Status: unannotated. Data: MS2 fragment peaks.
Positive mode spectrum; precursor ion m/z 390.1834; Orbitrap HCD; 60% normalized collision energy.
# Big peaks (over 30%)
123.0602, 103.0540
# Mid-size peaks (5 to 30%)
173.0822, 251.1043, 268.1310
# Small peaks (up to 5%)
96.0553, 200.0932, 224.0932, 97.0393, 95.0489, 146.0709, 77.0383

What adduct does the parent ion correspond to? [M+H]+
Molecular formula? C21H20FN7
Substructures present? aniline nitrogen; benzene ring; pyridine; pyrazole; aryl fluoride
Please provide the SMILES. n1cc(-c2cc(Nc3cnccn3)nc(NC(C)c3ccc(F)cc3)c2)cn1C
Putative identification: ilginatinib
